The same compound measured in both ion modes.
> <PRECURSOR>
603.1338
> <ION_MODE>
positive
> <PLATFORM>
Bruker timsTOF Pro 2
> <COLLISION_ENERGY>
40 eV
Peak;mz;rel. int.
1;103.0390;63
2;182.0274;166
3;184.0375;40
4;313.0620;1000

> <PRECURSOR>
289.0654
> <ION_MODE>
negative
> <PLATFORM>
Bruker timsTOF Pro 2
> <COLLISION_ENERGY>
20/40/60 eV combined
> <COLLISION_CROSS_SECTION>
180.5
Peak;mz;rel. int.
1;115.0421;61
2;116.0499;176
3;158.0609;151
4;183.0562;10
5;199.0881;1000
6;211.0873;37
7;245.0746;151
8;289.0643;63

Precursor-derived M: 290.0723 from 603.1338 as [2M+Na]+, 290.0727 from 289.0654 as [M-H]-.
- Predicted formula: C14H14N2O3S
- Major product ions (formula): from the [2M+Na]+ precursor, 313.0620 C14H14N2NaO3S+
- Deduced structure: O=C(NC1(C(=O)O)CCSC1)c1cccc2[nH]ccc12
